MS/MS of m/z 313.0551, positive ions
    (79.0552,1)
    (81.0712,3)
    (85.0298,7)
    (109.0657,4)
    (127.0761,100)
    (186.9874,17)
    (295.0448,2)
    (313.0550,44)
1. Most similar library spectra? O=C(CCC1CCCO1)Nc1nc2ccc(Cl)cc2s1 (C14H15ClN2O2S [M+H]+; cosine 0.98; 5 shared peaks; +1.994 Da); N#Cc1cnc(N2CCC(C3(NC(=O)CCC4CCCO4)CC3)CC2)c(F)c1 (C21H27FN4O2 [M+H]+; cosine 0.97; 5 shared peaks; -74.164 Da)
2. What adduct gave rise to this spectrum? [M+H]+
3. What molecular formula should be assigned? C13H17BrN2O2
4. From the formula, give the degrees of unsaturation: 6
5. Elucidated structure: Cc1nc(NC(=O)CCC2CCCO2)ccc1Br
6. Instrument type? Bruker timsTOF Pro 2
7. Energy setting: 20 eV
8. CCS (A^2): 160.7
